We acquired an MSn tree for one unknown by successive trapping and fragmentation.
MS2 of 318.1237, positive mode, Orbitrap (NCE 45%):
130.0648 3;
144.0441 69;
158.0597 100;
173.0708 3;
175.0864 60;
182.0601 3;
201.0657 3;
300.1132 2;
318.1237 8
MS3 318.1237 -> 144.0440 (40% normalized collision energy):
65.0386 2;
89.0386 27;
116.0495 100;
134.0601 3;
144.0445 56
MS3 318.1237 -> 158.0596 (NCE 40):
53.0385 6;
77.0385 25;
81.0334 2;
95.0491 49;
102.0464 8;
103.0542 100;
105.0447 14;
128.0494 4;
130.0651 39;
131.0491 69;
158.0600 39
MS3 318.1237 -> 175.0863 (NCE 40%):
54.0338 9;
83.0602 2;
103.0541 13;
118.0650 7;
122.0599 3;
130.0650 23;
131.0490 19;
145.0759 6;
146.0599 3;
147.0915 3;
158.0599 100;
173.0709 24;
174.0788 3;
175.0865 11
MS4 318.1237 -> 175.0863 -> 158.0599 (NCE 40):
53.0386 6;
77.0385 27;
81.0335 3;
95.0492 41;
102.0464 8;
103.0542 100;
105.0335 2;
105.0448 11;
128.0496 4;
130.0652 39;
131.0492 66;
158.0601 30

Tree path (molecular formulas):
C19H16N3O2+ -(C10H10N2O)-> C9H6NO+
C19H16N3O2+ -(C9H8N2O)-> C10H8NO+
C19H16N3O2+ -(C9H5NO)-> C10H11N2O+ -(H3N)-> C10H8NO+
Precursor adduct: [M+H]+. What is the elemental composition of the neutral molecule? C19H15N3O2. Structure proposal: O=C(NCc1ccc(-c2ccoc2)nc1)c1c[nH]c2ccccc12.
